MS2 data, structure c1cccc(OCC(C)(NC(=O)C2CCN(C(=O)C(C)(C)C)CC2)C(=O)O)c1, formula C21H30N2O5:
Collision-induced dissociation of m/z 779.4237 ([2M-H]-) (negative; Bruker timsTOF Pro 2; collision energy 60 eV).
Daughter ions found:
- High, above 30% of base peak: 93.0344 [C6H5O-] / 251.1771 [C14H23N2O2-]
- Mid, 5-30%: 100.0757 [C5H10NO-]
- Low, below 5%: 150.0921 [C9H12NO-] / 168.1404 [C10H18NO-]
Ion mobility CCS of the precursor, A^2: 287.0
